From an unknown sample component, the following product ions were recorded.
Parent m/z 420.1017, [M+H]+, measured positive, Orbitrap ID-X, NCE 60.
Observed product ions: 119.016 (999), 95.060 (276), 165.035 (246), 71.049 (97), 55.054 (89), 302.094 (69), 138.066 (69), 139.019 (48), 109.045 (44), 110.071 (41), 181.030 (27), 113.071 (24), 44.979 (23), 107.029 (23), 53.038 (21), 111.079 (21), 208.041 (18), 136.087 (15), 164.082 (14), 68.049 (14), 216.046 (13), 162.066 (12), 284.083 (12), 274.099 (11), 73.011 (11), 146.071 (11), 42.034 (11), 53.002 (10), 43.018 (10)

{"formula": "C19H18FN3O5S", "groups": "amide, benzene ring, pyrazole, aryl fluoride", "smiles": "O=S1(=O)CCC(n2nc(C)c(NC(=O)c3cc(=O)c4ccc(F)cc4o3)c2C)C1"}
